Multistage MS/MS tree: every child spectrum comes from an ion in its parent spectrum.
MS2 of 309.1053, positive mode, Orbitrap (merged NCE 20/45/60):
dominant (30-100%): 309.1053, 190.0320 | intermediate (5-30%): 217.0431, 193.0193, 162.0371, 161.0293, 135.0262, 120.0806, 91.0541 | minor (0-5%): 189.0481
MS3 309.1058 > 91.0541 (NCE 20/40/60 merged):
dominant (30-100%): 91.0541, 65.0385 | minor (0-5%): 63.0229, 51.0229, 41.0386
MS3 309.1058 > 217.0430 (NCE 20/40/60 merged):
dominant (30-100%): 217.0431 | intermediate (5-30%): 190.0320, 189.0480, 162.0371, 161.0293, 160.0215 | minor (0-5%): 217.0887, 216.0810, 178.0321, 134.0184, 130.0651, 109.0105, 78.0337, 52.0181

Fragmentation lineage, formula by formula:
C18H17N2OS+ -(C11H10N2OS)-> C7H7+
C18H17N2OS+ -(C7H8)-> C11H9N2OS+
{"adduct": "[M+H]+", "formula": "C18H16N2OS", "smiles": "CN(Cc1ccccc1)C(=O)c1ccc(-c2cccs2)nc1", "name": "N-BENZYL-N-METHYL-6-(THIOPHEN-2-YL)PYRIDINE-3-CARBOXAMIDE"}
